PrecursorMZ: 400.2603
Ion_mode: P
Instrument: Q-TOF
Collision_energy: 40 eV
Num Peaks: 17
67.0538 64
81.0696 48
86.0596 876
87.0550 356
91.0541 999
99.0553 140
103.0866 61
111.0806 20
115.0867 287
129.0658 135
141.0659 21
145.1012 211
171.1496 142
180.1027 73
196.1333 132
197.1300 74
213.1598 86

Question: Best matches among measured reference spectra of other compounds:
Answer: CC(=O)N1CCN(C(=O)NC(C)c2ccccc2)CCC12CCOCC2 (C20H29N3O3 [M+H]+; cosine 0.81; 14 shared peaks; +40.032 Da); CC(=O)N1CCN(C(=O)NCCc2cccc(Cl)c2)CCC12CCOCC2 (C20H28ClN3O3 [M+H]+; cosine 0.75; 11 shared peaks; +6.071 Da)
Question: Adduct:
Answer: [M+H]+
Question: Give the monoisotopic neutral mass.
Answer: 399.2522
Question: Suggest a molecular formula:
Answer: C23H33N3O3
Question: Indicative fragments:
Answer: 91.0541 = benzyl/tropylium
Question: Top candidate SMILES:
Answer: CC(=O)N1CCN(C(=O)NC(c2ccccc2)C2CCC2)CCC12CCOCC2
